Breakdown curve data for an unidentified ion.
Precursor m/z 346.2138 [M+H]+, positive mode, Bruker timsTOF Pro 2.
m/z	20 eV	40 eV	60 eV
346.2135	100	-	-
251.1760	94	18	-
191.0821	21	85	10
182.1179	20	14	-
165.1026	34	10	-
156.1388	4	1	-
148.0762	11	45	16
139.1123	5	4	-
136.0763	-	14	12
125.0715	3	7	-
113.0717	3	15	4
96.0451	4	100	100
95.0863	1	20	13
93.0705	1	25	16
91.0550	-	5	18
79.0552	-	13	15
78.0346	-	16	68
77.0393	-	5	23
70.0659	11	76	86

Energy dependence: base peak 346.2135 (C19H28N3O3+) at low CE -> 96.0451 (C5H6NO+) at high CE.
So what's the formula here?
C19H27N3O3
Deduced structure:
O=C(NCC1CCOC2(CCC2)C1)N1CCC(Oc2ccccn2)C1
